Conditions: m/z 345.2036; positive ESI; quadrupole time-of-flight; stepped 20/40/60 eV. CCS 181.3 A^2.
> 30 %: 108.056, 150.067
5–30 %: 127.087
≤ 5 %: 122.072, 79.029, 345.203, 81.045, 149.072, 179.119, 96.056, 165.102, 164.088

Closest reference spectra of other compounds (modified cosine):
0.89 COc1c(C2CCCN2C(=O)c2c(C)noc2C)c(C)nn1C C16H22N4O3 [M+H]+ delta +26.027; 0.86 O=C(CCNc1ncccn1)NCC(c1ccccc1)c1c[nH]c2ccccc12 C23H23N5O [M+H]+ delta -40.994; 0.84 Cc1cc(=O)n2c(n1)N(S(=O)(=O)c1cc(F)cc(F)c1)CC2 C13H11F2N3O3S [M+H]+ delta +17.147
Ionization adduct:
[M+H]+
Possible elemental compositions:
C17H24N6O2 (+0.7 ppm), C12H25ClN10 (+3.2 ppm), C16H29ClN4O2 (-4.6 ppm), C17H29FN2O2S (+8.6 ppm); 37 CHNOPSFCl formulas within 10 ppm
Which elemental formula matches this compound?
C17H24N6O2
Main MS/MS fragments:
150.067 C7H8N3O+, 127.087 C6H11N2O+, 122.072 C6H8N3+, 108.056 C5H6N3+, 81.045 C4H5N2+, 79.029 C4H3N2+
functional_groups:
amide, methoxy, pyrrolidine, pyrazole, pyrimidine
Report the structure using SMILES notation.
C1CCC(c2c(C)nn(C)c2OC)N1C(=O)CCNc1ncccn1
